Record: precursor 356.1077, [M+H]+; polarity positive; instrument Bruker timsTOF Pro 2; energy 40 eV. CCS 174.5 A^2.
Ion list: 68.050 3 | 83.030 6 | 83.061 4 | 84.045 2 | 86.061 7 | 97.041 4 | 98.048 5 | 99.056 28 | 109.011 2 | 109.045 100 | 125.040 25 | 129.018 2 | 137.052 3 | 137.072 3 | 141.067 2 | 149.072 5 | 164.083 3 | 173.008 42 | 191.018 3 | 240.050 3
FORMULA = C15H18FN3O4S
SMILES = Cc1cccc(S(=O)(=O)N2CC(O)C(Oc3cnn(C)c3)C2)c1F
